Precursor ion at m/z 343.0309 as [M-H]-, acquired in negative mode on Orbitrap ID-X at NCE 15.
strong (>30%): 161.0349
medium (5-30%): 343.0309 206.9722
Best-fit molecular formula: C17H13ClN2O2S. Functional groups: amide; benzene ring; thiophene; aryl chloride. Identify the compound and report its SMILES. Cc1ccc2c(Cl)c(C(=O)Nc3ccc(C(N)=O)cc3)sc2c1.
